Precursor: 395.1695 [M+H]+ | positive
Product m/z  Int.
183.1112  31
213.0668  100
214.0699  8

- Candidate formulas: C19H21F3N4O2 (+1.4 ppm), C18H31FO4S2 (-6.5 ppm), C11H29ClFN6O4P (-9.7 ppm); 120 CHNOPSFCl formulas within 10 ppm
- Neutral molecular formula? C19H21F3N4O2
- What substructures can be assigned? tertiary amine; urea; benzene ring; pyridine; pyrrolidine; trifluoromethyl
- Assigned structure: O=C(NCC1CCN(CC(F)(F)F)C1)Nc1ccnc(Oc2ccccc2)c1
- Instrument: Bruker timsTOF Pro 2
- CE: 20 eV
- Collision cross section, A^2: 191.8
